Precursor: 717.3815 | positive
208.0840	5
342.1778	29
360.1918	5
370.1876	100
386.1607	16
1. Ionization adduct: [2M+Na]+
2. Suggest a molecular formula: C17H25N5O3
3. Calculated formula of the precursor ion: C34H50N10NaO6+
4. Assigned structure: CCOc1ccc(NC(=O)Cn2nnnc2C(C)(C)C)cc1OCC
5. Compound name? 2-(5-tert-butyl-1H-1,2,3,4-tetrazol-1-yl)-N-(3,4-diethoxyphenyl)acetamide
6. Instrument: Bruker timsTOF Pro 2
7. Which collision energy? 20/40/60 eV combined
8. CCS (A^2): 266.6
